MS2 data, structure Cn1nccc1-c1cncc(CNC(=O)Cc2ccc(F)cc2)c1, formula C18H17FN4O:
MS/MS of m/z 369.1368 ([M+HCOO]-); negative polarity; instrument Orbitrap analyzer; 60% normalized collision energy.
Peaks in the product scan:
Tall [30-100%]: 44.998
Medium [5-30%]: 109.045 [C7H6F-], 158.071
Short [0-5%]: 41.998 [CNO-]
